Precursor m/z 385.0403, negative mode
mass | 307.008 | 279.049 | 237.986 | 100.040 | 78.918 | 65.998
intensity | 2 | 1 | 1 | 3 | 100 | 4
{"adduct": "[M-H]-", "neutral_mass": "386.0477", "formula": "C15H19BrN2O5", "fragments": "78.918 Br-, 65.998 C3NO-", "diagnostic_ions": "78.918 = bromide", "smiles": "Cc1cc(C)c(NC(=O)CN(CC(=O)O)CC(=O)O)c(C)c1Br", "name": "Mebrofenin", "instrument": "Orbitrap ID-X", "collision_energy": "NCE 60"}
